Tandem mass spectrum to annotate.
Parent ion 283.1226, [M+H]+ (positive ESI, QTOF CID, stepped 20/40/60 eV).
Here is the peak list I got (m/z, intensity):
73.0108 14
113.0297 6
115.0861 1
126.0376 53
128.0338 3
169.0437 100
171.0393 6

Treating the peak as [M+H]+ leaves a neutral of 283.1226 - 1.0073 = 282.1153 Da.
Of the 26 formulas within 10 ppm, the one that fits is C12H18N4O2S (+1.0 ppm, RDBE 6).
Annotated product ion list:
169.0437 C7H9N2OS+, loss of C5H10N2O
126.0376 C6H8NS+, loss of C6H11N3O2
113.0297 C5H7NS+, loss of C7H12N3O2
The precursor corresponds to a C12H18N4O2S species with structure CCN1CN(C(=O)NCCc2ncc(C)s2)CC1=O.
